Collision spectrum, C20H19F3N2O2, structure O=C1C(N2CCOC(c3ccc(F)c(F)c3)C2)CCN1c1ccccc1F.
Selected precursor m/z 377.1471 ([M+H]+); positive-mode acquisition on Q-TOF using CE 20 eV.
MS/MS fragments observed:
377.1476	100
226.1040	8
221.1090	92
191.0983	3
124.0560	4
